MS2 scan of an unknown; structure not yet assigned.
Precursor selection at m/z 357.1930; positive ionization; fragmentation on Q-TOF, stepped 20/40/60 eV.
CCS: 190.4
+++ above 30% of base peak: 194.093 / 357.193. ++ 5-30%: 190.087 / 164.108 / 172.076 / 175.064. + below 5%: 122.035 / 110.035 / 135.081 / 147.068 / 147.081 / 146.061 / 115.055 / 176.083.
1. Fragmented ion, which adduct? [M+H]+
2. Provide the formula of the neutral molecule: C19H24N4O3
3. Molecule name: 7-methoxy-N-{1-[(oxolan-3-yl)methyl]-1H-pyrazol-5-yl}-1,2,3,4-tetrahydroisoquinoline-2-carboxamide
4. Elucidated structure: COc1ccc2c(c1)CN(C(=O)Nc1ccnn1CC1CCOC1)CC2
